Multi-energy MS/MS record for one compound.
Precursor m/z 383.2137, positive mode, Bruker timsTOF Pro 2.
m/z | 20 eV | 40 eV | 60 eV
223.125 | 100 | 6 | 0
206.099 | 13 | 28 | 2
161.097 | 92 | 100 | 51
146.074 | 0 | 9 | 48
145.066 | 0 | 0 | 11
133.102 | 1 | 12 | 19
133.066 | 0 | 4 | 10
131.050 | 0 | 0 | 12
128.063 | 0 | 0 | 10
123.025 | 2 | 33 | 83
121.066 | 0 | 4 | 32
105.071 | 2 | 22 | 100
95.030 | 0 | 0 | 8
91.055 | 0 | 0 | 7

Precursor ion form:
[M+H]+
Based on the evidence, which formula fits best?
C23H27FN2O2
Write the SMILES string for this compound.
Cc1ccc2c(c1)C(NC1CCN(C(=O)c3ccccc3F)CC1)CCCO2
